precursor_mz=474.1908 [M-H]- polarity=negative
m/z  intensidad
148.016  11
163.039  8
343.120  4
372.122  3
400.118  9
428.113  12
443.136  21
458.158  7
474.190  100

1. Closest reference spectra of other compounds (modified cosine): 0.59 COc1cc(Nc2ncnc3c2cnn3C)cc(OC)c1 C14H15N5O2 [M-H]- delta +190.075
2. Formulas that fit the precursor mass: C19H39FNO5PS2 (-2.2 ppm), C28H29NO6 (-3.0 ppm), C26H29ClF3N3 (-4.5 ppm); 100 CHNOPSFCl formulas within 5 ppm
3. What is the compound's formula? C28H29NO6
4. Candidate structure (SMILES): COc1cc(C=Cc2ccc(NC(=O)C=Cc3cc(OC)c(OC)c(OC)c3)cc2)cc(OC)c1
5. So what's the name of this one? STAT3-IN-1
6. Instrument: Orbitrap ID-X, MSn scans merged into one pseudo-MS2
7. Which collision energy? merged NCE 20/40/45/60
